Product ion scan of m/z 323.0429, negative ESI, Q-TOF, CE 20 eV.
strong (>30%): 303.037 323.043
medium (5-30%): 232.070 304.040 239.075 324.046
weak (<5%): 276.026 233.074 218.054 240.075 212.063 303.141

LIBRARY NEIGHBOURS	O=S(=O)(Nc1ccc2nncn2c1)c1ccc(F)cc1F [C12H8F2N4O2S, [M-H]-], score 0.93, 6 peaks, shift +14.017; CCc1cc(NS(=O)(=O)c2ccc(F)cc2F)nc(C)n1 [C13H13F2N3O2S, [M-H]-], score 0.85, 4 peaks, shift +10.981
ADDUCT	[M-H]-
CANDIDATE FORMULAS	C17H18Cl2S (-1.4 ppm), C11H4F4N8 (+2.1 ppm), C13H10F2N4O2S (+2.8 ppm), C10H14F2N4O2S2 (-7.6 ppm); 98 CHNOPSFCl formulas within 10 ppm
FORMULA	C13H10F2N4O2S
PRECURSOR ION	C13H9F2N4O2S-
SMILES	Cc1cc(F)c(S(=O)(=O)Nc2ccc3nncn3c2)cc1F
